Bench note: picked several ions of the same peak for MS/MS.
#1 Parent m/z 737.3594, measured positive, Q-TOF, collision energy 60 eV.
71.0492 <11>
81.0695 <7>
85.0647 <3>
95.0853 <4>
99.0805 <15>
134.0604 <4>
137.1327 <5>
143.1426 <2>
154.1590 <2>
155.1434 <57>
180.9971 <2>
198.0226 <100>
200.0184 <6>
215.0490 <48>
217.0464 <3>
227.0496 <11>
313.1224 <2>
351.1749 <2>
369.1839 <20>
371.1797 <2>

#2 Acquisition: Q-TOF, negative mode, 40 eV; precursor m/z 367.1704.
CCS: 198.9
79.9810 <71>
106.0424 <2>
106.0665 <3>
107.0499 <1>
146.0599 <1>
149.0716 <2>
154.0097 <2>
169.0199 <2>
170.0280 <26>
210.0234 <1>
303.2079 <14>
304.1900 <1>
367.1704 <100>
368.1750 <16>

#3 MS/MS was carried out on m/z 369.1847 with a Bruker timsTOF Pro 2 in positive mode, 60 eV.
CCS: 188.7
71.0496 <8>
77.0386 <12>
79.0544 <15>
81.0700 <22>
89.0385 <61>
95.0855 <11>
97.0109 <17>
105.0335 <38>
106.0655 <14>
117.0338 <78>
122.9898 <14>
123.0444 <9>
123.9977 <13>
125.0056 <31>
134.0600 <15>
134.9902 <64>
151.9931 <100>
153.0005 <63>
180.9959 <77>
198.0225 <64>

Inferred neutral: 368.1761 from 737.3594 as [2M+H]+, 368.1777 from 367.1704 as [M-H]-, 368.1774 from 369.1847 as [M+H]+
Question: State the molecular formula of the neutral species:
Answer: C18H28N2O4S
Question: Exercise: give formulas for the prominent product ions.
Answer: from the [M+H]+ precursor, 198.0225 C8H8NO3S+, 180.9959 C8H5O3S+, 151.9931 C7H4O2S+, 134.9902 C7H3OS+, 117.0338 C8H5O+
Question: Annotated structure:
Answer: Cc1ccc(C(=O)NCC2CCCOC2C(C)(C)C)cc1S(N)(=O)=O
